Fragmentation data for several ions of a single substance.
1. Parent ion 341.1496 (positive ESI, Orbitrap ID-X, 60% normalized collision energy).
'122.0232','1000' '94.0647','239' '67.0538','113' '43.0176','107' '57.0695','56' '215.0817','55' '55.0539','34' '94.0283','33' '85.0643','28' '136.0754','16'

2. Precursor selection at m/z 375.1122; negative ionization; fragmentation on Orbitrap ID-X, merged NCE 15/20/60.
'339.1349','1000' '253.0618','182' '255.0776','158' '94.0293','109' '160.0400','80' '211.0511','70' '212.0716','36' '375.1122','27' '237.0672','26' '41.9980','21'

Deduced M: 340.1423 from 341.1496 as [M+H]+; 340.1428 from 375.1122 as [M+Cl]-.
Question: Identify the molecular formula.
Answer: C19H20N2O4
Question: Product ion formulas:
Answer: from the [M+Cl]- precursor, 339.1349 C19H19N2O4-, 255.0776 C14H11N2O3-, 253.0618 C14H9N2O3-, 160.0400 C9H6NO2-, 94.0293 C5H4NO-
Question: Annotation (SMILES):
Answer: CC(=O)c1cccc(NC(=O)c2ccc(OC3CCOCC3)nc2)c1
Question: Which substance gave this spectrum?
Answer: N-(3-acetylphenyl)-6-(oxan-4-yloxy)pyridine-3-carboxamide
